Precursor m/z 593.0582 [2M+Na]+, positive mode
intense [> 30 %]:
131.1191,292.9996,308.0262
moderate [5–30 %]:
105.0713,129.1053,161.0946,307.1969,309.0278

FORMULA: C11H12ClN3O2S
SMILES: Clc1cccc(OC)c1Cn1cnnc1S(C)=O
INSTRUMENT: Bruker timsTOF Pro 2
COLLISION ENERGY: 60 eV
CCS: 224.5
